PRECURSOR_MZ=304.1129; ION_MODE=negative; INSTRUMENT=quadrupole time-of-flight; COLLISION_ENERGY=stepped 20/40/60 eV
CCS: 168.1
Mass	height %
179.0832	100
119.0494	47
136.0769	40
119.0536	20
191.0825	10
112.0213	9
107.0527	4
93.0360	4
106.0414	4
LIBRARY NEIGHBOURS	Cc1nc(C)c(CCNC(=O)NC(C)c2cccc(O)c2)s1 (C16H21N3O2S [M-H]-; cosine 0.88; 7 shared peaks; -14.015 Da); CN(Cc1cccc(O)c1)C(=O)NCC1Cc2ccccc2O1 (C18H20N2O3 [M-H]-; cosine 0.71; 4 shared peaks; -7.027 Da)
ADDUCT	[M-H]-
NEUTRAL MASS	305.1198
CANDIDATE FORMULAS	C7H21ClFN7OS (+0.3 ppm), C8H19N9S2 (-1.0 ppm), C9H18F3N3O5 (+1.1 ppm), C15H19N3O2S (+1.2 ppm), C12H21Cl2N5 (+9.1 ppm); 39 CHNOPSFCl formulas within 10 ppm
FORMULA	C15H19N3O2S
FRAGMENTS	191.0825 C10H11N2O2-, 179.0832 C9H11N2O2-, 136.0769 C8H10NO-, 119.0494 C8H7O-, 112.0213 C5H6NS-, 93.0360 C6H5O-
SMILES	C(Cc1ncc(C)s1)NC(=O)NCCc1ccc(O)cc1
